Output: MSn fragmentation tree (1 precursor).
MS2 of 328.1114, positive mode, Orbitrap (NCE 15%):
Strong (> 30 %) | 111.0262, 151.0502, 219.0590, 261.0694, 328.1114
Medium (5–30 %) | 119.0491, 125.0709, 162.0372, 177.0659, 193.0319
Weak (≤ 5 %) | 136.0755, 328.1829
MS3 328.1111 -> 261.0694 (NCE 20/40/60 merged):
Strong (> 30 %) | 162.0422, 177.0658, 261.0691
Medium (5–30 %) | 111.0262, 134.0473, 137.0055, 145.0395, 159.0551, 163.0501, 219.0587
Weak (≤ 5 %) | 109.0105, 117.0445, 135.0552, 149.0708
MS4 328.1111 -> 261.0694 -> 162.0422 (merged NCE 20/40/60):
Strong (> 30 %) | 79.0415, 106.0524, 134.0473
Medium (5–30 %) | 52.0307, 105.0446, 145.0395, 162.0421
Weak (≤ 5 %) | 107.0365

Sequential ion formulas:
C17H18N3O2S+ -(C4H5N)-> C13H13N2O2S+
Q: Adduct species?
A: [M+H]+
Q: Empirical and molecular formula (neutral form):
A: C17H17N3O2S
Q: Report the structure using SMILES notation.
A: COc1ccc(NC(=O)CC(c2ccsc2)n2cccc2)cn1
